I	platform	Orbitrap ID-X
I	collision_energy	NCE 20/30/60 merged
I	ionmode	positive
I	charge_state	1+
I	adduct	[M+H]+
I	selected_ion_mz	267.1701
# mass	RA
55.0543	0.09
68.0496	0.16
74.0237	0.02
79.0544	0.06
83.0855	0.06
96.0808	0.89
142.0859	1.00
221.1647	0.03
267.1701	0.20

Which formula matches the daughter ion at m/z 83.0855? C6H11+. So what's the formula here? C14H22N2O3. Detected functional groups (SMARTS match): carboxylic acid; urea; piperidine; pyrrolidine. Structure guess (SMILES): O=C(O)C1C2CCC(C2)N1C(=O)NC1CCCCC1.
